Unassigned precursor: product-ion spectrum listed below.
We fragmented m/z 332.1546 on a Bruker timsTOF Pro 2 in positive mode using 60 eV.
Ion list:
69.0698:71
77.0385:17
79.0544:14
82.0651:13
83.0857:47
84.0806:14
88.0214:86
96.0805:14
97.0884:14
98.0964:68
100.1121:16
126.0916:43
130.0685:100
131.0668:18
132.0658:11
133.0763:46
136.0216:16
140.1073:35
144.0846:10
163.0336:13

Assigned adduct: [M+H]+. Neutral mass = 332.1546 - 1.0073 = 331.1473 Da.
Formula: C16H21N5OS, +1.9 ppm, RDBE 9 (one of 42 candidates at 10 ppm).
Fragments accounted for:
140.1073 C8H14NO+, loss of C8H8N4S
136.0216 C7H6NS+, loss of C9H16N4O
130.0685 C6H12NS+, loss of C10H10N4O
126.0916 C7H12NO+, loss of C9H10N4S
98.0964 C6H12N+, loss of C10H10N4OS
88.0214 C3H6NS+, loss of C13H16N4O
83.0857 C6H11+, loss of C10H11N5OS
77.0385 C6H5+, loss of C10H17N5OS; phenyl
69.0698 C5H9+, loss of C11H13N5OS
The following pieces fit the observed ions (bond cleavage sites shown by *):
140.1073 *CC(=O)N1CCC(C)CC1
126.0916 *C(=O)N1CCC(C)CC1
98.0964 *N1CCC(C)CC1
83.0857 *CCC(C)CC*
Answer: 2-{[1-(3-methylphenyl)-1H-1,2,3,4-tetrazol-5-yl]sulfanyl}-1-(4-methylpiperidin-1-yl)ethan-1-one; C16H21N5OS; Cc1cccc(-n2nnnc2SCC(=O)N2CCC(C)CC2)c1
